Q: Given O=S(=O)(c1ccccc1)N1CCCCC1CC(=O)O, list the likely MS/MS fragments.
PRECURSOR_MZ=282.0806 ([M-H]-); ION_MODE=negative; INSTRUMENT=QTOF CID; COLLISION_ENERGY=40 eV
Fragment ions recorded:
# S, > 30 %
141.0013 [C6H5O2S-] / 156.0123 [C6H6NO2S-] / 238.0913 [C12H16NO2S-]
# M, 5–30 %
92.0509 / 162.0588 [C6H12NO2S-]
# W, ≤ 5 %
63.9630 [O2S-] / 64.9706 [HO2S-] / 77.0405 [C6H5-] / 93.0340 [C6H5O-]
CCS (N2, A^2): 229.7
